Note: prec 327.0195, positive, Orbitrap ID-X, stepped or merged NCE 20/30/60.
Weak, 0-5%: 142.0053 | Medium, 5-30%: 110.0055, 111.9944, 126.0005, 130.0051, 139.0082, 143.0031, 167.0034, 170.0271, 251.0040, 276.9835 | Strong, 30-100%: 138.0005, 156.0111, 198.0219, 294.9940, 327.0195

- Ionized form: [M+H]+
- Which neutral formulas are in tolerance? C15H7F4O2P (+0.8 ppm), C13H11ClN2O4S (-1.8 ppm), C7H10ClF3N2O7 (-2.0 ppm); 60 CHNOPSFCl formulas within 5 ppm
- Formula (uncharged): C13H11ClN2O4S
- Assigned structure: COC(=O)c1sccc1NC(=O)COc1cncc(Cl)c1
